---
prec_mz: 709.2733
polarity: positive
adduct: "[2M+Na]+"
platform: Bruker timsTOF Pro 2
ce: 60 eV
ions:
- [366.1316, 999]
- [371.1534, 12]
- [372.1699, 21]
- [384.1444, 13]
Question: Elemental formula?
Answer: C19H21NO5
Question: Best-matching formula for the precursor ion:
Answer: C38H42N2NaO10+
Question: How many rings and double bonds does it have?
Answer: 10
